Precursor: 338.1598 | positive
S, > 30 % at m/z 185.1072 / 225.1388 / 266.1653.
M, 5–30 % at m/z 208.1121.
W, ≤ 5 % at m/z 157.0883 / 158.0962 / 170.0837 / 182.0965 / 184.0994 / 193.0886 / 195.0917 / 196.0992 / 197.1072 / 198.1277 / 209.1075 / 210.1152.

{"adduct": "[M+H]+", "formula": "C18H19N5O2", "fragments": "225.1388 C15H17N2+; 208.1121 C15H14N+; 185.1072 C12H13N2+", "rdbe": "12", "smiles": "CCc1cc(N2CCC(n3cc(C(=O)O)nn3)C2)c2ccccc2n1", "instrument": "Orbitrap ID-X", "collision_energy": "stepped or merged NCE 15/20/60"}
